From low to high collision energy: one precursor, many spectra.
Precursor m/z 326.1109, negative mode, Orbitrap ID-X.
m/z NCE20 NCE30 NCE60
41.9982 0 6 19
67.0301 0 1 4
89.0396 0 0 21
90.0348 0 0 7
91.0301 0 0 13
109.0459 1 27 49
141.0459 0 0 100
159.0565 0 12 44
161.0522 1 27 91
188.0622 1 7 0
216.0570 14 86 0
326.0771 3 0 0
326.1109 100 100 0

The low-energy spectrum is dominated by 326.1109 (C18H14F2N3O-), the high-energy spectrum by 141.0459 (C9H5N2-).
1. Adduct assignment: [M-H]-
2. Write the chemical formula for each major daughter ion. 161.0522 C9H6FN2-, 141.0459 C9H5N2-, 109.0459 C7H6F-, 89.0396 C7H5-, 41.9982 CNO-
3. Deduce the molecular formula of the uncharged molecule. C18H15F2N3O
4. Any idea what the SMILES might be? Cc1ccc(F)cc1C(=O)NCc1ccc(-n2ccnc2)c(F)c1
